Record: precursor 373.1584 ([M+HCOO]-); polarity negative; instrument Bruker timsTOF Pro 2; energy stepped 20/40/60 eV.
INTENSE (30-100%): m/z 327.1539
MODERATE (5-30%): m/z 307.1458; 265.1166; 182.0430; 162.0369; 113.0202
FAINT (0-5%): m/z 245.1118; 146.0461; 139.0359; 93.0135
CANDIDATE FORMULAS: C16H22F2N2O3 (+1.1 ppm), C13H27Cl2FN4 (+1.6 ppm), C12H29N2O4PS (+5.0 ppm), C22H20N2O (+8.0 ppm); 43 CHNOPSFCl formulas within 10 ppm
FORMULA: C16H22F2N2O3
FRAGMENTS: 327.1539 C16H21F2N2O3-; 307.1458 C16H20FN2O3-; 265.1166 C14H15F2N2O-
GROUPS: alcohol; urea; benzene ring; piperidine; aryl fluoride
SMILES: CC(NC(=O)N1CCCC(OCCO)C1)c1cccc(F)c1F
